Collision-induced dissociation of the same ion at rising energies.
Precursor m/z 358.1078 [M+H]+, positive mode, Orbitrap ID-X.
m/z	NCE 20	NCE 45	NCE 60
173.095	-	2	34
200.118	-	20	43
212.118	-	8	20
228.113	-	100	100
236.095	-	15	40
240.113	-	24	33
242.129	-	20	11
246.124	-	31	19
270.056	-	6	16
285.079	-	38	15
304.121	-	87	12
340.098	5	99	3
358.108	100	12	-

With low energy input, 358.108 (C16H22Cl2N3O2+) is the prominent product ion; with high energy input, 228.113 (C13H14N3O+) is.
- Assign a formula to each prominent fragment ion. 340.098 C16H20Cl2N3O+, 304.121 C16H19ClN3O+, 270.056 C12H14Cl2N3+, 246.124 C13H16N3O2+, 242.129 C14H16N3O+, 240.113 C14H14N3O+, 236.095 C12H15ClN3+, 228.113 C13H14N3O+
- Formula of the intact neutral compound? C16H21Cl2N3O2
- Any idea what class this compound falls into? Organoheterocyclic compounds / Benzimidazoles
- What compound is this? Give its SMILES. ClCCN(CCCl)c1ccc2c(c1)nc(CCCC(=O)O)n2C
- Compound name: Bendamustine
